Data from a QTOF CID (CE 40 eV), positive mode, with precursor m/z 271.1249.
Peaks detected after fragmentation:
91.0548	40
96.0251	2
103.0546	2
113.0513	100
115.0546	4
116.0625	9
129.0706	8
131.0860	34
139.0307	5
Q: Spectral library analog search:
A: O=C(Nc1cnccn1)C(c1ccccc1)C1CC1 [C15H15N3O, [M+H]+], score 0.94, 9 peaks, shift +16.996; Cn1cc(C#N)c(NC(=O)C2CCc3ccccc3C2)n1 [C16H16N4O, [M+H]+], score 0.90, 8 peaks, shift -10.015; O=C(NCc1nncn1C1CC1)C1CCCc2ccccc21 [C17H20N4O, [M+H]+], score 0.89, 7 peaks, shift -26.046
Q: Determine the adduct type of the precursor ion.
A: [M+H]+
Q: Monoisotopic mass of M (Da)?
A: 270.1168
Q: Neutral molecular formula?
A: C16H15FN2O
Q: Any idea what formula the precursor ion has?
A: C16H16FN2O+
Q: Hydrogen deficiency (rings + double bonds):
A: 10
Q: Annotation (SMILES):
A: c1cccc(C(C(=O)Nc2ccncc2F)C2CC2)c1
